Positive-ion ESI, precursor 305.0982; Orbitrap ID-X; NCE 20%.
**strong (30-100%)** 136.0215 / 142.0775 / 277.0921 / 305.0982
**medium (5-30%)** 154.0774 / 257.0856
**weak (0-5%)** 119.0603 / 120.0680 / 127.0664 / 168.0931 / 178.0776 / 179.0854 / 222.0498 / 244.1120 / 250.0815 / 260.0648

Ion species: [M+H]+. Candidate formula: C13H13FN6S. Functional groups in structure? aniline nitrogen, thiophene, pyrimidine, aryl fluoride. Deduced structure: CCc1ncnc(NCc2cn(-c3cccs3)nn2)c1F.
